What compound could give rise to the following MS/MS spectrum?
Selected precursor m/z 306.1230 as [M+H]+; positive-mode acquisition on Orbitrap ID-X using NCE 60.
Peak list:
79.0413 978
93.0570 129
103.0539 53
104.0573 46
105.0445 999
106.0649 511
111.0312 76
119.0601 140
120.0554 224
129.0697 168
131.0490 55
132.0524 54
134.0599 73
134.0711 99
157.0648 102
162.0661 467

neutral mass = 305.1164
precursor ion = C18H16N3O2+
fragments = 162.0661 C8H8N3O+, 129.0697 C10H9+, 120.0554 C6H6N3+, 105.0445 C6H5N2+, 79.0413 C5H5N+
formula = C18H15N3O2
rdbe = 13
groups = amide; benzene ring; pyridine
smiles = O=C(COc1cccc2ccccc12)NN=Cc1cccnc1
